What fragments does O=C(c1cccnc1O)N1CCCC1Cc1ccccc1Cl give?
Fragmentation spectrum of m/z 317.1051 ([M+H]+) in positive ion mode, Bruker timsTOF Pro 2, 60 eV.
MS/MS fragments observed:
moz: 66.034, ab: 0.09, assignment: C4H4N+; moz: 67.018, ab: 0.04, assignment: C4H3O+; moz: 89.039, ab: 0.05, assignment: C7H5+; moz: 94.029, ab: 0.78, assignment: C5H4NO+; moz: 115.054, ab: 0.07, assignment: C9H7+; moz: 116.061, ab: 0.08, assignment: C9H8+; moz: 122.024, ab: 1.00, assignment: C6H4NO2+; moz: 125.015, ab: 0.47, assignment: C7H6Cl+; moz: 128.062, ab: 0.05, assignment: C10H8+; moz: 129.070, ab: 0.08, assignment: C10H9+; moz: 151.032, ab: 0.03, assignment: C9H8Cl+
